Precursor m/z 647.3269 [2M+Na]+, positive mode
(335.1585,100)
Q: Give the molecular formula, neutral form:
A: C15H24N2O5
Q: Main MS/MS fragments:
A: 335.1585 C15H24N2NaO5+
Q: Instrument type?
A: Bruker timsTOF Pro 2
Q: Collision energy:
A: 20 eV
Q: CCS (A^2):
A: 232.6
